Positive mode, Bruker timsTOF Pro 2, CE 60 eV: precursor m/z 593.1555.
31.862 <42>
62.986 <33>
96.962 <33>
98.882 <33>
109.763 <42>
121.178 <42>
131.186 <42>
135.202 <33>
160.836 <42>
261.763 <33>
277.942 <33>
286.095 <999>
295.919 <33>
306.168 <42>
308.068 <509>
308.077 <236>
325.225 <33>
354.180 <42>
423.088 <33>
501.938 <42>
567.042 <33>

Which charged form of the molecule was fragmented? [2M+Na]+
Chemical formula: C11H10F3N5O
Interpreted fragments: 62.986 C2NaO+
Functional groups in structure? amide, pyrrolidine, pyrimidine, trifluoromethyl
Resolved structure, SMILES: O=C(c1nc2ncccn2n1)N1CCC(C(F)(F)F)C1
Name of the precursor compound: 1-{[1,2,4]triazolo[1,5-a]pyrimidine-2-carbonyl}-3-(trifluoromethyl)pyrrolidine
